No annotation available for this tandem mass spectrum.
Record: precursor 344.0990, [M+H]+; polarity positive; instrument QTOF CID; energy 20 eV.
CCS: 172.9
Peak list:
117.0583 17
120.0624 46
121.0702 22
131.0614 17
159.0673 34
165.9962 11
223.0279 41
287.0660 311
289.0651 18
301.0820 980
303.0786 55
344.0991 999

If [M+H]+ is correct, the neutral compound is 344.0990 - 1.0073 = 343.0917 Da.
83 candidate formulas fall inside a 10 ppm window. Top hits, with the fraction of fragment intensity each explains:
C13H15F2N5O2S +0.8 ppm, 100%
C11H17F3N3O4P +2.5 ppm, 98%
C10H16F3N5O3S -2.5 ppm, 97%
C8H16ClF2N9S +3.3 ppm, 97%
Result: C13H15F2N5O2S explains the most MS/MS signal at +0.8 ppm, RDBE 8.
Going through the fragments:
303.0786 C13H13N5O2S+, loss of F2H3
223.0279 C8H7N4O2S+, loss of C5H9F2N
120.0624 C5H8F2N+, loss of C8H8N4O2S
These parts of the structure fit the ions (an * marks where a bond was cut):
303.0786 *C(*)CN(C1CC1)S(=O)(=O)c1cccc(-c2nnnn2C)c1
223.0279 *S(=O)(=O)c1cccc(-c2nnnn2C)c1
120.0624 *N(CC(F)F)C1CC1
The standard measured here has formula C13H15F2N5O2S and structure n1nc(-c2cccc(S(=O)(=O)N(CC(F)F)C3CC3)c2)n(C)n1.
